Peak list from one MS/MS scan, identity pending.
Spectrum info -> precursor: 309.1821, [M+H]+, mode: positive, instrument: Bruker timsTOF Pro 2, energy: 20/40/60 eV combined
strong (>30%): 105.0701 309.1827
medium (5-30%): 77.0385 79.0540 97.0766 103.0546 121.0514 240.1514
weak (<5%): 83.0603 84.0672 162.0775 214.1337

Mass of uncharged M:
308.1749
Which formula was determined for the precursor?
C17H21N6+
Q: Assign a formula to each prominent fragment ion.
121.0514 C5H5N4+; 105.0701 C8H9+; 103.0546 C8H7+; 97.0766 C5H9N2+; 79.0540 C6H7+; 77.0385 C6H5+
Give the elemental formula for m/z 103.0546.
C8H7+
Which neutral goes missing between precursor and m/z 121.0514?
C12H16N2
Which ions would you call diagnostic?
77.0385 = phenyl
Molecular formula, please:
C17H20N6
Double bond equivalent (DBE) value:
11
Which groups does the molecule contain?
tertiary amine; aniline nitrogen; benzene ring; piperazine
Propose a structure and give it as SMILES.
c1ccc(CCN2CCN(c3ccc4nncn4n3)CC2)cc1
Any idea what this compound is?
1-(2-phenylethyl)-4-{[1,2,4]triazolo[4,3-b]pyridazin-6-yl}piperazine
